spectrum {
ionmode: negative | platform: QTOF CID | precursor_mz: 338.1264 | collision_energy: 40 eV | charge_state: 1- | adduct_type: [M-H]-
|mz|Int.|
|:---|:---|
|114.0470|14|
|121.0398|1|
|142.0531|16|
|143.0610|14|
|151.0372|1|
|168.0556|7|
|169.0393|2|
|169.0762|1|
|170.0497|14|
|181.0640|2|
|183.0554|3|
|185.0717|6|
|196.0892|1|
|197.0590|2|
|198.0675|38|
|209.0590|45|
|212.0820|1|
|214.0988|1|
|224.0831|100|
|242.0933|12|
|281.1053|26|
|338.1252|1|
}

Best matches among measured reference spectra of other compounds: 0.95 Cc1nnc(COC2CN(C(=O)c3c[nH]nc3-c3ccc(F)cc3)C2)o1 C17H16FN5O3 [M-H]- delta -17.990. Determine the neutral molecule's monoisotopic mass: 339.1331. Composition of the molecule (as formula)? C17H17N5O3. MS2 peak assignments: 242.0933 C13H12N3O2-, 224.0831 C13H10N3O-, 198.0675 C11H8N3O-, 185.0717 C11H9N2O-, 168.0556 C10H6N3-, 143.0610 C9H7N2-. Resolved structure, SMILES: Cc1nnc(COC2CN(C(=O)c3c[nH]nc3-c3ccccc3)C2)o1.
